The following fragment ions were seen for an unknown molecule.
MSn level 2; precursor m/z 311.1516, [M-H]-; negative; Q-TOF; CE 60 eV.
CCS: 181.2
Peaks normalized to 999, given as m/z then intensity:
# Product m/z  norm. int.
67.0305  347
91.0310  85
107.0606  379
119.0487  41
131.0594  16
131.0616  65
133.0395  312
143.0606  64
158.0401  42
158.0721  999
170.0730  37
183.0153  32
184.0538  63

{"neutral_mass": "312.1586", "precursor_ion": "C17H19N4O2-", "fragments": "158.0721 C9H8N3-, 107.0606 C6H7N2-, 67.0305 C3H3N2-", "formula": "C17H20N4O2", "rdbe": "10", "groups": "amide; benzene ring; imidazole", "smiles": "C=C(C)CN(CC)C(=O)C(=O)Nc1cccc(-n2ccnc2)c1"}
